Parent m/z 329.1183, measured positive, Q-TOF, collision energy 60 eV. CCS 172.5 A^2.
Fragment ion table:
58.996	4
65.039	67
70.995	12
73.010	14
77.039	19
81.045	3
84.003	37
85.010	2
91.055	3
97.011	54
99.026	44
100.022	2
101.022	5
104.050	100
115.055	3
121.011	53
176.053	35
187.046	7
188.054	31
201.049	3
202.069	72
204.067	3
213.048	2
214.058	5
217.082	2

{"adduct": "[M+H]+", "formula": "C15H16N6OS", "smiles": "Cc1nc(-c2ccccc2)sc1C(C)NC(=O)Cn1cnnn1", "name": "N-[1-(4-methyl-2-phenyl-1,3-thiazol-5-yl)ethyl]-2-(1H-1,2,3,4-tetrazol-1-yl)acetamide"}
